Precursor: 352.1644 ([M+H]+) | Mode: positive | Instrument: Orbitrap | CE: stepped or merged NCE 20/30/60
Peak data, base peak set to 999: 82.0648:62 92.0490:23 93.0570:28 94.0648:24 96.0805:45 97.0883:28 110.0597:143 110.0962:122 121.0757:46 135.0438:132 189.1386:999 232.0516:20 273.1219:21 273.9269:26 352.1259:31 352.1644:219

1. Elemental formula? C18H20F3N3O
2. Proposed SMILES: FC(F)(F)c1cccc(OCC2CCN(Cc3ccccn3)CC2)n1
